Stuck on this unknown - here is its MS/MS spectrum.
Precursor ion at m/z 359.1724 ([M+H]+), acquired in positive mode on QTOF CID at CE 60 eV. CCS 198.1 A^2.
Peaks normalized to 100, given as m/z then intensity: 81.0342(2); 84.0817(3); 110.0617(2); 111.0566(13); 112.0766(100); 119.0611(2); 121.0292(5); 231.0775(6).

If [M+H]+ is correct, the neutral compound is 359.1724 - 1.0073 = 358.1651 Da.
10 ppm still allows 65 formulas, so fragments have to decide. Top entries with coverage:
C15H23FN4O5 -0.3 ppm, 100%
C11H22N10O2S +0.9 ppm, 100%
C18H22N4O4 +2.8 ppm, 100%
Candidate C18H22N4O4 preferred (+2.8 ppm, RDBE 10); candidates such as C15H23FN4O5 achieve the same coverage only with more heteroatom kinds.
Annotated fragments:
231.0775 C12H11N2O3+, loss of C6H12N2O
121.0292 C7H5O2+, loss of C11H18N4O2
112.0766 C6H10NO+, loss of C12H13N3O3
111.0566 C5H7N2O+, loss of C13H16N2O3
84.0817 C5H10N+, loss of C13H13N3O4; tetrahydropyridinium (piperidine type)
Fragment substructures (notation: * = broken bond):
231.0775 *C(=O)c1ccc(OCc2noc(CC)n2)cc1
121.0292 *Oc1ccc(C(*)=O)cc1
112.0766 *C1CCN(C)C(=O)C1
111.0566 *Cc1noc(CC)n1
The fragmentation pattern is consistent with CCc1nc(COc2ccc(C(=O)NC3CCN(C)C(=O)C3)cc2)no1, formula C18H22N4O4.
